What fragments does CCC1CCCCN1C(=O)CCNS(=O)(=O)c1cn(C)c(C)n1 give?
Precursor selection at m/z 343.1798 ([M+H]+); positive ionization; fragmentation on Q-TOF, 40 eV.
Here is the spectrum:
{"mass_to_charge": [97.0768, 112.1130, 114.1285, 140.1078, 159.0231, 161.0196, 168.1391, 176.0495, 177.0335, 178.0431, 188.0496, 247.1128],
 "I": [232, 36, 389, 50, 999, 54, 274, 771, 146, 54, 175, 36],
 "label": ["C5H9N2+", "C7H14N+", "C7H16N+", "C8H14NO+", "", "", "C10H18NO+", "", "", "", "", "C10H19N2O3S+"]}
Ion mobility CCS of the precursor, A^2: 180.4
